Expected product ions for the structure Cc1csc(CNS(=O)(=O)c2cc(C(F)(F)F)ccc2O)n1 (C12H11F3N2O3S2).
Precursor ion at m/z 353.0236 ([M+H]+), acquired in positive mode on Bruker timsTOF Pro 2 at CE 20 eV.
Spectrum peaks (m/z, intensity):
```
112.0220:71 [C5H6NS+]
129.0486:80 [C5H9N2S+]
333.0177:8 [C12H11F2N2O3S2+]
353.0241:100 [C12H12F3N2O3S2+]
```
CCS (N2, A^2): 174.3
